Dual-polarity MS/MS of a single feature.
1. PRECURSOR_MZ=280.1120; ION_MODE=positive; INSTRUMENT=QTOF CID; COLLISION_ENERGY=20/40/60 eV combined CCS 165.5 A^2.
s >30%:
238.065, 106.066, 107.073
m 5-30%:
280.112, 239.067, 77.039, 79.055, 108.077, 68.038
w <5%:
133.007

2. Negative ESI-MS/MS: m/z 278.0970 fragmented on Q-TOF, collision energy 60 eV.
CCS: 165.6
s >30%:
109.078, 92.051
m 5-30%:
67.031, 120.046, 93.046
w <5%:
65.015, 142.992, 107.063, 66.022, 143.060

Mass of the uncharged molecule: 279.1047 from 280.1120 as [M+H]+, 279.1043 from 278.0970 as [M-H]-.
Question: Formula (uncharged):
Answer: C13H17N3O2S
Question: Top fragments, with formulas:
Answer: from the [M-H]- precursor, 109.078 C6H9N2-, 93.046 C5H5N2-, 92.051 C6H6N-, 67.031 C3H3N2-
Question: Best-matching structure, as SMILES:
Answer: Cc1ccccc1NS(=O)(=O)c1cnn(C(C)C)c1
